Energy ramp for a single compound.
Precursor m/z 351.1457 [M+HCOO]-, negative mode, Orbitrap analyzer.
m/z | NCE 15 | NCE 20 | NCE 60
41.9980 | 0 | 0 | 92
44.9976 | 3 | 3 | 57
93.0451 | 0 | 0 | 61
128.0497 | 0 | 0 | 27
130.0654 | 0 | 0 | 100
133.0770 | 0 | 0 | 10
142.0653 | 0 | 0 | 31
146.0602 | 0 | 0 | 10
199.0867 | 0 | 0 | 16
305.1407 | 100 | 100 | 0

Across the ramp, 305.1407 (C18H17N4O-) is the base peak at the low end and 130.0654 (C9H8N-) at the high end.
{"fragments": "305.1407 C18H17N4O-, 199.0867 C12H11N2O-, 142.0653 C10H8N-, 130.0654 C9H8N-, 128.0497 C9H6N-, 93.0451 C5H5N2-, 41.9980 CNO-", "formula": "C18H18N4O", "smiles": "O=C(Cc1c[nH]c2ccccc12)NC1CN(c2ccccn2)C1"}
